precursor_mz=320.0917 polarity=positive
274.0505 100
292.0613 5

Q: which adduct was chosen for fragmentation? [M+H]+. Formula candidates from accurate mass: C19H13NO4 (-0.1 ppm), C8H18FN3O7S (-1.6 ppm), C16H14FNO5 (-3.7 ppm); 34 CHNOPSFCl formulas within 5 ppm. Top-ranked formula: C19H13NO4. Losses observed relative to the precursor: C2H4 (ethylene) to 292.0613; C2H6O (ethanol) to 274.0505. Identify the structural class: Benzenoids / Anthracenes. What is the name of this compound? NQDI-1. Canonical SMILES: CCOC(=O)c1c2c3c(cccc3[nH]c1=O)C(=O)c1ccccc1-2. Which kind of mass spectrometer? Orbitrap ID-X. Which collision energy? NCE 20%.
